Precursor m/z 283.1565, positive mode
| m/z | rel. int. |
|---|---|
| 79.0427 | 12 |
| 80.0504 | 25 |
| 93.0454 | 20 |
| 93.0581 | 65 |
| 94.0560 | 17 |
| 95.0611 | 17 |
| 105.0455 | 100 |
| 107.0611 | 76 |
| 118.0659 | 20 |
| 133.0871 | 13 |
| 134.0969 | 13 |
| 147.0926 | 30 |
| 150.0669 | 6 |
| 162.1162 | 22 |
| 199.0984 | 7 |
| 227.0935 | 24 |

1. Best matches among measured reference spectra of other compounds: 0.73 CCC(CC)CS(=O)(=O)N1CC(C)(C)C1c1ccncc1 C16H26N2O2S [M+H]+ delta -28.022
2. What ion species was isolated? [M+H]+
3. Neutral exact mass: 282.1481
4. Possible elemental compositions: C13H19FN4O2 (+0.1 ppm), C13H27FOS2 (+1.7 ppm), C10H20F2N4O3 (-4.0 ppm), C16H18N4O (+4.1 ppm), C11H24FN2O3P (-5.8 ppm); 20 CHNOPSFCl formulas within 10 ppm
5. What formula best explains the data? C16H18N4O
6. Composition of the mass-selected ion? C16H19N4O+
7. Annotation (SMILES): Cc1cnc(C(=O)N2CC(C)(C)C2c2ccncc2)cn1
8. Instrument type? Bruker timsTOF Pro 2
9. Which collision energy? 40 eV
